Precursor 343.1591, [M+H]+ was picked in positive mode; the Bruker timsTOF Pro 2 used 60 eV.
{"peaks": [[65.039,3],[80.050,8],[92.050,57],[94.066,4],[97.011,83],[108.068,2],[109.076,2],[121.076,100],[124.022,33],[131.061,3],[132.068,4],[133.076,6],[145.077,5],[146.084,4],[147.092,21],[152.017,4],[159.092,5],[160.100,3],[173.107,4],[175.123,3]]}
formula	C18H22N4OS
name	4-cyclopropyl-N-[1-(5-methylpyridin-2-yl)piperidin-4-yl]-1,3-thiazole-5-carboxamide
smiles	Cc1ccc(N2CCC(NC(=O)c3scnc3C3CC3)CC2)nc1
